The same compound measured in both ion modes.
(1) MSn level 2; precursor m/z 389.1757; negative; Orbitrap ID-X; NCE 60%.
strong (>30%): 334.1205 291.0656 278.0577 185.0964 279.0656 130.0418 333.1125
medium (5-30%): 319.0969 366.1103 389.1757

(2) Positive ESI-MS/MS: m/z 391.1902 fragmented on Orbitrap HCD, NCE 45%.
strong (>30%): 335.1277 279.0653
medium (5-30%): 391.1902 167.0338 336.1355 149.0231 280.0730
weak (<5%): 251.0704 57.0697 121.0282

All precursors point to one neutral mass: 390.1830 from 389.1757 as [M-H]-; 390.1829 from 391.1902 as [M+H]+.
1. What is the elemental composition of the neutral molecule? C25H26O4
2. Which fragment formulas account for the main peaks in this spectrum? from the [M+H]+ precursor, 336.1355 C21H20O4+, 335.1277 C21H19O4+, 280.0730 C17H12O4+, 279.0653 C17H11O4+
3. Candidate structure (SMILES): CC(C)=CCc1cc(-c2cc(=O)c3cc(CC=C(C)C)c(O)cc3o2)ccc1O
4. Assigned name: Licoflavone B
